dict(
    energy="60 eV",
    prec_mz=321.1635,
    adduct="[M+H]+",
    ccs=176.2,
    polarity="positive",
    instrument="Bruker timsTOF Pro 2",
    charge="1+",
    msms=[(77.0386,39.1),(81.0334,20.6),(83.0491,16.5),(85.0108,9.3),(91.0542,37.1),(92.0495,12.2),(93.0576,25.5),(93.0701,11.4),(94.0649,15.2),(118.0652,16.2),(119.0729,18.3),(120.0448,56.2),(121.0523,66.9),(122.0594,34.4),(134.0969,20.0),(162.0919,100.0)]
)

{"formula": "C17H24N2O2S", "smiles": "C(=O)(c1cc(C)n(C2CC2)c1C)N1CCSC2COCCC21", "name": "1-cyclopropyl-2,5-dimethyl-3-{octahydropyrano[3,4-b][1,4]thiazine-1-carbonyl}-1H-pyrrole"}
